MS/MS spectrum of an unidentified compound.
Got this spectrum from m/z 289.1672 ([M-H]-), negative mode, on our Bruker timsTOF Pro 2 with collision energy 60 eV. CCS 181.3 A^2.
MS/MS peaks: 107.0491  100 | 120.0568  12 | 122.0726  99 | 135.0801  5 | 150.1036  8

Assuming [M-H]-, subtracting the adduct gives 289.1672 + 1.0073 = 290.1745 Da for the neutral.
There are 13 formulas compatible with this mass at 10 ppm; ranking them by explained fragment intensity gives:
C15H22N4O2 +0.7 ppm, 100%
C8H22N10S -1.7 ppm, 100%
C13H27N2O3P -5.0 ppm, 100%
C13H21F3N4 +9.1 ppm, 100%
C11H18N10 +9.9 ppm, 100%
In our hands C15H22N4O2 and C11H18N10 covered the product ions equally; we went with C15H22N4O2 (+0.7 ppm, RDBE 7).
Given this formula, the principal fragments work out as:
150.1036 C8H12N3-, loss of C7H9NO2
122.0726 C6H8N3-, loss of C9H13NO2
120.0568 C6H6N3-, loss of C9H15NO2
107.0491 C7H7O-, loss of C8H14N4O
These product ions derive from Cn1nc(C2CCC2)cc1NC(=O)NC1CC2CCC1O2, molecular formula C15H22N4O2.
